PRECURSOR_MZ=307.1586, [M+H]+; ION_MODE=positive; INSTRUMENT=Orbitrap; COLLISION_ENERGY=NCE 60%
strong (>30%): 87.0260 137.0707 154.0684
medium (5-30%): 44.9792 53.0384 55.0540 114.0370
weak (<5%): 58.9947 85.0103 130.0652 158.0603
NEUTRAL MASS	306.1514
PRECURSOR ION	C15H23N4OS+
FORMULA	C15H22N4OS
RDBE	7
GROUPS	amide; pyrazole; thiazole
SMILES	Cc1nc(C(C)(C)NC(=O)c2c(C)nn(C)c2C)sc1C
NAME	N-[2-(4,5-dimethyl-1,3-thiazol-2-yl)propan-2-yl]-1,3,5-trimethyl-1H-pyrazole-4-carboxamide
